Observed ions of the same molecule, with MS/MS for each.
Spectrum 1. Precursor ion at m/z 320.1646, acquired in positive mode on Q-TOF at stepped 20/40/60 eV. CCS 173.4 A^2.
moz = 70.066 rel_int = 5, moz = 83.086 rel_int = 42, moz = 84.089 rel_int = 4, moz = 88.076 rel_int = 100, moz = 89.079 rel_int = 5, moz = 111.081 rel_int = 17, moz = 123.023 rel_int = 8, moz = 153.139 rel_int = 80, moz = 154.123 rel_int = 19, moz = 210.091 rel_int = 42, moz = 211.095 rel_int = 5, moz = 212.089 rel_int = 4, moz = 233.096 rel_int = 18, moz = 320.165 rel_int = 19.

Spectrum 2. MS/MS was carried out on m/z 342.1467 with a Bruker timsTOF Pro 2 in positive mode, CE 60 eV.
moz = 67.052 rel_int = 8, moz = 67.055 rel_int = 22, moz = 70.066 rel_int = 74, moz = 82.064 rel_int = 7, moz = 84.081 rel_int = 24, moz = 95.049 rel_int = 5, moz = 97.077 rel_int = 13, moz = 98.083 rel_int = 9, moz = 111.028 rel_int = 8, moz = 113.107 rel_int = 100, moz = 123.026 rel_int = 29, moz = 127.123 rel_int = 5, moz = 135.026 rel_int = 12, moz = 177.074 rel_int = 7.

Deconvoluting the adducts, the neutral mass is 319.1573 from 320.1646 as [M+H]+; 319.1575 from 342.1467 as [M+Na]+.
Which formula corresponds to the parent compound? C13H25N3O4S. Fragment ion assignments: from the [M+H]+ precursor, 210.091 C6H16N3O3S+, 154.123 C9H16NO+, 153.139 C9H17N2+, 88.076 C4H10NO+, 83.086 C6H11+. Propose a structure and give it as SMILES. O=C(CC1CCCC1)NCCNS(=O)(=O)N1CCOCC1.
